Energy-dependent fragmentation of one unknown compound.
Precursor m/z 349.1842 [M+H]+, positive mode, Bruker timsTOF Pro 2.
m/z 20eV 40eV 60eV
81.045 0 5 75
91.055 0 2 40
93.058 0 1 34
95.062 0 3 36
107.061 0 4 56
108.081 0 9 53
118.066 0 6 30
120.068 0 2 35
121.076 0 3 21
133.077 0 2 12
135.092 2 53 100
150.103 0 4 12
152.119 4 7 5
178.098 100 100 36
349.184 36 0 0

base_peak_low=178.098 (C9H12N3O+); base_peak_high=135.092 (C8H11N2+)
- Main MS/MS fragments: 178.098 C9H12N3O+, 150.103 C8H12N3+, 135.092 C8H11N2+, 133.077 C8H9N2+, 121.076 C7H9N2+, 120.068 C7H8N2+, 118.066 C8H8N+, 108.081 C7H10N+
- Elemental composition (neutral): C18H22F2N4O
- Annotated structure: C1CC(c2c[nH]cn2)CCN1C(=O)NCC(C)c1ccc(F)cc1F
